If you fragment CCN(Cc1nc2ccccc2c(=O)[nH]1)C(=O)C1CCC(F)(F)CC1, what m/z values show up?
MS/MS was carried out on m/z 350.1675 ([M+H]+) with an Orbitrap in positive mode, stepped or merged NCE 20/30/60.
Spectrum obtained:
204.113  100 "C11H14N3O+", 147.055  68 "C8H7N2O+", 99.060  37 "C6H8F+", 58.065  20 "C3H8N+", 350.167  14 "C18H22F2N3O2+", 79.054  12 "C6H7+", 330.161  3 "C18H21FN3O2+", 55.054  3 "C4H7+"
